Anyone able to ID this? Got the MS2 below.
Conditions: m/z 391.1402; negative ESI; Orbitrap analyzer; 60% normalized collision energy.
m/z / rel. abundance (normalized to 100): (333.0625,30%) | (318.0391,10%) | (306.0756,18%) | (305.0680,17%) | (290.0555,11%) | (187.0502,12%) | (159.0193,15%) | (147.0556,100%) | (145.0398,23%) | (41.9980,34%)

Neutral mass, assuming [M-H]-: 391.1402 + 1.0073 = 392.1475 Da.
5 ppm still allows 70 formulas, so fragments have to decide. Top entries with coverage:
C16H21ClN8O2 -0.3 ppm, 79%
C11H18F2N10O4 -1.5 ppm, 85%
C21H20N4O4 -2.5 ppm, 85%
Equal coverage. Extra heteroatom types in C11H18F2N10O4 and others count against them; C21H20N4O4 stands (-2.5 ppm, RDBE 14).
Breaking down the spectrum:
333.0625 C17H9N4O4-, loss of C4H10
290.0555 C16H8N3O3-, loss of C5H11NO
187.0502 C10H7N2O2-, loss of C11H12N2O2
41.9980 CNO-, loss of C20H19N3O3; cyanate
Identity: N-(2-METHYL-3-{3-[2-OXO-3-(PROPAN-2-YL)-2,3-DIHYDRO-1,3-BENZOXAZOL-6-YL]-1,2,4-OXADIAZOL-5-YL}PHENYL)ACETAMIDE, C21H20N4O4, structure CC(=O)Nc1cccc(-c2nc(-c3ccc4c(c3)oc(=O)n4C(C)C)no2)c1C.
